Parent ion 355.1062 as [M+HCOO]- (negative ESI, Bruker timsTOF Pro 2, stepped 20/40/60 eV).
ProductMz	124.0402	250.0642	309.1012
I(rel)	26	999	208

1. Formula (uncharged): C15H19ClN2O3
2. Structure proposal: Cc1c(Cl)cccc1C(=O)N1CCCC(O)(CC(N)=O)C1
